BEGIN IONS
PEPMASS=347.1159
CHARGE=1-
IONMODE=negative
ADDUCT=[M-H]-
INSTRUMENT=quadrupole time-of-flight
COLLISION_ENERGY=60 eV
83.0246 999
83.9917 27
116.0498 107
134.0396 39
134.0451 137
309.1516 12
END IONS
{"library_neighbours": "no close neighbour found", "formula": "C16H17FN4O4", "precursor_ion": "C16H16FN4O4-", "name": "N-[(2-fluorophenyl)(5-methyl-1,2,4-oxadiazol-3-yl)methyl]-2-(3-oxomorpholin-4-yl)acetamide", "smiles": "Cc1nc(C(NC(=O)CN2CCOCC2=O)c2ccccc2F)no1"}
